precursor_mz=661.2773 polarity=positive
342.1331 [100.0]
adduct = [2M+Na]+
formula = C18H17N5O
precursor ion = C36H34N10NaO2+
instrument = Bruker timsTOF Pro 2
collision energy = 20 eV
ccs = 234.4
